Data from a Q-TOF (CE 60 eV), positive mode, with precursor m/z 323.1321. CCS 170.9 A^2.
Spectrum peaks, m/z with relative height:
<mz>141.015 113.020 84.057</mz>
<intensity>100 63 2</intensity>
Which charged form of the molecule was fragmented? [M+H]+
Composition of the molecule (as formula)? C15H16F2N4O2
Assign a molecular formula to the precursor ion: C15H17F2N4O2+
Resolved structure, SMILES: COC1CC(c2nncn2C)N(C(=O)c2cc(F)ccc2F)C1
